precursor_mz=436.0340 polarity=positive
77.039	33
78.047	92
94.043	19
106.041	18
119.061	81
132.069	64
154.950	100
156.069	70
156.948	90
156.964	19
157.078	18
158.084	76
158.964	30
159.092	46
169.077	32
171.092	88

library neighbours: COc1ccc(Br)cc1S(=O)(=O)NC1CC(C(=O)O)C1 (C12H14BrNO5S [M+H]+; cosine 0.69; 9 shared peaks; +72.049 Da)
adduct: [M+H]+
neutral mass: 435.0252
formula: C18H18BrN3O3S
precursor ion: C18H19BrN3O3S+
groups: methoxy, sulfonamide, benzene ring, pyrrolidine, imidazole, aryl bromide
smiles: c1(S(=O)(=O)N2CCCC2c2nc3ccccc3[nH]2)cc(Br)ccc1OC
instrument: Bruker timsTOF Pro 2
collision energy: 60 eV
ccs: 191.3
